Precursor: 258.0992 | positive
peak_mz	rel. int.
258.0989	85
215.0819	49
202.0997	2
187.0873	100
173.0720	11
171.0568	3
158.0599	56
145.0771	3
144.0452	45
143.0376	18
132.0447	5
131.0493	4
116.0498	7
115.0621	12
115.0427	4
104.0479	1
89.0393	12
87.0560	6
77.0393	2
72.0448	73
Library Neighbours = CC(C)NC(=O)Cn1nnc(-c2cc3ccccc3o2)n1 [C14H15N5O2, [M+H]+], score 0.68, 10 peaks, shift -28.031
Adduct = [M+H]+
Formula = C12H11N5O2
Fragments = 89.0393 C7H5+; 72.0448 C3H6NO+
Smiles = c1c(-c2nnn(CC(=O)NC)n2)oc2ccccc12
Name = 2-[5-(1-benzofuran-2-yl)-2H-1,2,3,4-tetrazol-2-yl]-N-methylacetamide
Instrument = Bruker timsTOF Pro 2
Collision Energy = 20/40/60 eV combined
Ccs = 159.0
